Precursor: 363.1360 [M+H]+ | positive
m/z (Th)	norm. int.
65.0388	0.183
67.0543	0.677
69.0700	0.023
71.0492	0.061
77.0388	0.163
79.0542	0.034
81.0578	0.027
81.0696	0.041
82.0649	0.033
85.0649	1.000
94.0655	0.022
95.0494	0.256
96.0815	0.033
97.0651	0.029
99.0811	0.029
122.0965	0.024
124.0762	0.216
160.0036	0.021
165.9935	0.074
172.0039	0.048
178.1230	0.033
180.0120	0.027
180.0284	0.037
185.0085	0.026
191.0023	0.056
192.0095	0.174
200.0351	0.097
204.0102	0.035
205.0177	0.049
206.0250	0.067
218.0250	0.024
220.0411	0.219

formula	C16H21F3N2O2S
fragments	220.0411 C9H9F3NS+, 124.0762 C7H10NO+, 95.0494 C6H7O+, 85.0649 C5H9O+, 67.0543 C5H7+
rdbe	6
smiles	COCCC1(C(=O)N2CCC(c3nc(C(F)(F)F)cs3)CC2)CC1
name	1-[1-(2-methoxyethyl)cyclopropanecarbonyl]-4-[4-(trifluoromethyl)-1,3-thiazol-2-yl]piperidine
instrument	Bruker timsTOF Pro 2
collision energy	60 eV
ccs	179.1
